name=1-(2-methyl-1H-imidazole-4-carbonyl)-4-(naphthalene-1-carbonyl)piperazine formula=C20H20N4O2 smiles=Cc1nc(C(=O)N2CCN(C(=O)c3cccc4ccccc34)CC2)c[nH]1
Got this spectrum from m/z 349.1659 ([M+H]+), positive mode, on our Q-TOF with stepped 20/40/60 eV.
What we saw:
109.040:138[C5H5N2O+] 127.055:641[C10H7+] 155.050:999[C11H7O+] 241.134:30[C15H17N2O+] 349.166:285[C20H21N4O2+]
CCS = 183.6
